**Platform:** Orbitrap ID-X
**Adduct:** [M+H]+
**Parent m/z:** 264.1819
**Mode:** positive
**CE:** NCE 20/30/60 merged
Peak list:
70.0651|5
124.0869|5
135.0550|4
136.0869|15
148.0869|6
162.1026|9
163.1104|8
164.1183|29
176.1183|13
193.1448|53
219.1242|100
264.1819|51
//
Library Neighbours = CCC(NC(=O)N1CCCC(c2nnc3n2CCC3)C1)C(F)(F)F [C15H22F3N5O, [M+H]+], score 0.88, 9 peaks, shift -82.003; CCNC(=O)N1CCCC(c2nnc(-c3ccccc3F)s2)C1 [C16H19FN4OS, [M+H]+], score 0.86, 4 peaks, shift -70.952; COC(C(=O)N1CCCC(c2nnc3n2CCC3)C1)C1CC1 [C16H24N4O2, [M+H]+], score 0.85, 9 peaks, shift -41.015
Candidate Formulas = C13H21N5O (+0.1 ppm), C13H29NS2 (+1.8 ppm), C10H22FN5O2 (-4.3 ppm)
Formula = C13H21N5O
Fragments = 219.1242 C11H15N4O+; 193.1448 C10H17N4+; 164.1183 C9H14N3+
Smiles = CCNC(=O)N1CCCC(c2nnc3n2CCC3)C1
